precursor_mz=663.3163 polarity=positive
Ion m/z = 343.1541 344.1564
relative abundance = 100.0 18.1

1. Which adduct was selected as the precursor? [2M+H]+
2. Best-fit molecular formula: C17H21N3O4
3. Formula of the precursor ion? C34H43N6O8+
4. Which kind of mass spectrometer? Bruker timsTOF Pro 2
5. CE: 40 eV
6. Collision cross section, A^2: 242.7
